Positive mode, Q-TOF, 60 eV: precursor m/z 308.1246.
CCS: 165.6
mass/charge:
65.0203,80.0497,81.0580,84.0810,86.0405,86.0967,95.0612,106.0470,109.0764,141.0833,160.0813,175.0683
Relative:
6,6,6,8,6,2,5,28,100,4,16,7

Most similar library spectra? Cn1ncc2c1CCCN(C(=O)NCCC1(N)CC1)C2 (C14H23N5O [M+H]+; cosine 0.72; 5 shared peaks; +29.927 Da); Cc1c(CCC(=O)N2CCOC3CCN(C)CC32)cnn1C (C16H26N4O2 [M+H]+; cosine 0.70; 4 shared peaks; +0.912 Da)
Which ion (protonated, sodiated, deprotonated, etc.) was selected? [M+H]+
MONOISOTOPIC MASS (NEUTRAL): 307.1166
Which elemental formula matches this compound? C12H19F2N3O2S
What's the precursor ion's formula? C12H20F2N3O2S+
Formula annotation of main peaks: 109.0764 C6H9N2+, 84.0810 C5H10N+, 80.0497 C5H6N+, 65.0203 C2H3F2+
Elucidated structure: Cc1nn(CC(F)F)c(C)c1S(=O)(=O)N1CCCCC1
Q: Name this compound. 1-{[1-(2,2-difluoroethyl)-3,5-dimethyl-1H-pyrazol-4-yl]sulfonyl}piperidine
